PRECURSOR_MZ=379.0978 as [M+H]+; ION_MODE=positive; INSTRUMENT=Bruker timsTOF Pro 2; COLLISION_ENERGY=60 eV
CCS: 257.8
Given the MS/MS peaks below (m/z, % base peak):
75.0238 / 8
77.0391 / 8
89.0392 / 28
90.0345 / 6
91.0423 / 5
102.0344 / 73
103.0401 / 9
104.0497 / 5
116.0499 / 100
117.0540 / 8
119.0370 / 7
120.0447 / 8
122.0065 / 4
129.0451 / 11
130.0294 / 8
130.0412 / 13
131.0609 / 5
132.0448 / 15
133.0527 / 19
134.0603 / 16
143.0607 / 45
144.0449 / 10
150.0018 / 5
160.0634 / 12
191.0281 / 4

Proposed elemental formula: C18H14N6O2S
Deduced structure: c1ccc(-c2nsc(NC(=O)c3ccccc3-n3ccnn3)n2)cc1OC
